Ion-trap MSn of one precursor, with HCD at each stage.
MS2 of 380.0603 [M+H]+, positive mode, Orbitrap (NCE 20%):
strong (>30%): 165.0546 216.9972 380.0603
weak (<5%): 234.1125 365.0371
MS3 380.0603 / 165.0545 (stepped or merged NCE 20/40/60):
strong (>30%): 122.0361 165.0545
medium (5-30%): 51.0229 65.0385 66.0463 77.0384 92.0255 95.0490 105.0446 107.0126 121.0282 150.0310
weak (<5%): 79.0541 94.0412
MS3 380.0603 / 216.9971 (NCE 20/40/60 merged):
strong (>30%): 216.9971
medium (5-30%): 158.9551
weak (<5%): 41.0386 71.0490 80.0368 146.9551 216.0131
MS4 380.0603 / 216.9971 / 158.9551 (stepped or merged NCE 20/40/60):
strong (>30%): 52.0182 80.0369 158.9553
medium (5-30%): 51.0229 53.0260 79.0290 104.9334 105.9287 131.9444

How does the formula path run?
C16H19BrN3O3+, minus C7H10BrN3 gives C9H9O3+
{"formula": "C16H18BrN3O3", "smiles": "COc1cccc(C(=O)N2CC(Cn3cc(Br)cn3)C2)c1OC", "name": "4-bromo-1-{[1-(2,3-dimethoxybenzoyl)azetidin-3-yl]methyl}-1H-pyrazole"}
